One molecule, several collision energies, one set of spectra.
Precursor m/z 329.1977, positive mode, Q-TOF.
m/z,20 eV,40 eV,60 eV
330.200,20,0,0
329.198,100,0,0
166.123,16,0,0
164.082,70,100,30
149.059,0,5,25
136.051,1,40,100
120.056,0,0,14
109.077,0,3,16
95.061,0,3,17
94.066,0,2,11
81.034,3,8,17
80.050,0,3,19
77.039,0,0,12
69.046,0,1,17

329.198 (C18H25N4O2+) is most intense at low collision energy but is overtaken by 136.051 (C6H6N3O+) at high collision energy.
Q: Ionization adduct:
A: [M+H]+
Q: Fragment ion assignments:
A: 166.123 C10H16NO+; 164.082 C8H10N3O+; 149.059 C9H9O2+; 136.051 C6H6N3O+; 120.056 C6H6N3+; 109.077 C6H9N2+; 95.061 C5H7N2+; 94.066 C6H8N+
Q: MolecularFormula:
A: C18H24N4O2
Q: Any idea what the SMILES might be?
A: C1(c2nn(C)cc2NC(=O)N2CCCCCC2c2ccco2)CC1
Q: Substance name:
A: N-(3-cyclopropyl-1-methyl-1H-pyrazol-4-yl)-2-(furan-2-yl)azepane-1-carboxamide
